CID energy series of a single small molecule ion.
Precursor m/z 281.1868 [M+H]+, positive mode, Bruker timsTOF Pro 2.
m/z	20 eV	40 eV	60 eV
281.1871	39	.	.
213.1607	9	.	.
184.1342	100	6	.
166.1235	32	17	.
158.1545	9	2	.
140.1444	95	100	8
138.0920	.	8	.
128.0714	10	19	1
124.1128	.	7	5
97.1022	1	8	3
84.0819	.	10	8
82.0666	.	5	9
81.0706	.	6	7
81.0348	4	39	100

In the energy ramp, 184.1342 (C10H18NO2+) starts as the base peak and 81.0348 (C5H5O+) ends as it.
Peak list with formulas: 184.1342 C10H18NO2+, 166.1235 C10H16NO+, 140.1444 C9H18N+, 128.0714 C6H10NO2+, 81.0348 C5H5O+
From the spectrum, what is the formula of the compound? C15H24N2O3
Q: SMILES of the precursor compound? CC(C)(C)C1CCN(C(=O)NCc2ccco2)CC1O
